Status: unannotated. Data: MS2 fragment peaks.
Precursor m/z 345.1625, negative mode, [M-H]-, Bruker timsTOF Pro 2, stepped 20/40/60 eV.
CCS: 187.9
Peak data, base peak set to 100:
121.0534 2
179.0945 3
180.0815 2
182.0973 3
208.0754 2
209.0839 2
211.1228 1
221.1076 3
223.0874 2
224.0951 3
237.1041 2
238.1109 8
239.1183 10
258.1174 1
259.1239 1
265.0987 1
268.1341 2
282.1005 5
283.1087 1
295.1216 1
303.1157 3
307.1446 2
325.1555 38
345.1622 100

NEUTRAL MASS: 346.1693
PRECURSOR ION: C19H22FN2O3-
FRAGMENTS: 325.1555 C19H21N2O3-, 282.1005 C16H14N2O3-, 239.1183 C15H15N2O-, 238.1109 C15H14N2O-, 224.0951 C14H12N2O-
NEUTRAL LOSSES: FH (hydrogen fluoride) to 325.1555
FORMULA: C19H23FN2O3
RDBE: 9
GROUPS: ester; amide; benzene ring; aryl fluoride
SMILES: Cc1[nH]c(C(=O)N(C)Cc2ccccc2F)c(C)c1C(=O)OC(C)C
